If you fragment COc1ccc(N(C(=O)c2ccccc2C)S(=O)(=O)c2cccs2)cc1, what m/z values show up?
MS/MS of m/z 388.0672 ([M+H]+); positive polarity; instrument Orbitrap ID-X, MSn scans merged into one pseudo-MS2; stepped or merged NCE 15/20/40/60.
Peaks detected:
Strong: 119.0490 [C8H7O+], 91.0541 [C7H7+], 241.1097 [C15H15NO2+]
Medium: 65.0385 [C5H5+], 224.0832 [C15H12O2+], 95.0490 [C6H7O+], 181.0647, 240.1019 [C15H14NO2+], 109.0646 [C7H9O+], 388.0672 [C19H18NO4S2+], 152.0619
Weak: 153.0698, 123.0439, 209.0597 [C14H9O2+]
